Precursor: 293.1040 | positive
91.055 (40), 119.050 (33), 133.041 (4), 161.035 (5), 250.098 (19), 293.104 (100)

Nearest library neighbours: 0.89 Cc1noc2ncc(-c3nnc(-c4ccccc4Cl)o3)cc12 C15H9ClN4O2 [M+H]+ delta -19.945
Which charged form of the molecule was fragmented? [M+H]+
Candidate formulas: C10H17ClF4N2O (+0.6 ppm), C16H12N4O2 (+2.4 ppm), C8H16N6O4S (+4.6 ppm), C7H18ClFN4O5 (+6.0 ppm), C9H17FN6S2 (+9.3 ppm); 41 CHNOPSFCl formulas within 10 ppm
Deduce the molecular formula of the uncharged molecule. C16H12N4O2
What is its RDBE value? 13
In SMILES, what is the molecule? Cc1noc2ncc(-c3nnc(-c4cccc(C)c4)o3)cc12
Instrument: Bruker timsTOF Pro 2
Energy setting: stepped 20/40/60 eV
CCS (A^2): 172.8
